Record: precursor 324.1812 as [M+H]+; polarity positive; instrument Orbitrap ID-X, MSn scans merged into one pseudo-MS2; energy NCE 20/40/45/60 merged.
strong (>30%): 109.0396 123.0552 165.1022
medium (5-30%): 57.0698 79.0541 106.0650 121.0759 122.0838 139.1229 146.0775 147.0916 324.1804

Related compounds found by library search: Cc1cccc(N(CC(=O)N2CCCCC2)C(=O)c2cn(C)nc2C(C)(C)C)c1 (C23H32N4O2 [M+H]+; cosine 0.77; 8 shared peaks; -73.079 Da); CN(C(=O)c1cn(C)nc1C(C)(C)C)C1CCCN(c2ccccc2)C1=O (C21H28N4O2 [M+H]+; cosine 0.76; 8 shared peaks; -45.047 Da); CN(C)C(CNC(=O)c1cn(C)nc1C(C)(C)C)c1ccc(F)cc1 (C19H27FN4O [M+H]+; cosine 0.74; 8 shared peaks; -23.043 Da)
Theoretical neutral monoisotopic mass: 323.1746
Formula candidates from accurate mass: C14H26FNO6 (-1.5 ppm), C13H21F4N5 (+1.9 ppm), C18H21N5O (-2.1 ppm); 11 CHNOPSFCl formulas within 5 ppm
Assigned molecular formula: C18H21N5O
Which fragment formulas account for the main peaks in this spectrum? 165.1022 C9H13N2O+; 147.0916 C9H11N2+; 139.1229 C8H15N2+; 122.0838 C7H10N2+; 109.0396 C5H5N2O+; 106.0650 C7H8N+; 79.0541 C6H7+; 57.0698 C4H9+
What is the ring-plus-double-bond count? 11
Give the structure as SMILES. Cn1cc(C(=O)Nc2cccc(-c3cn[nH]c3)c2)c(C(C)(C)C)n1
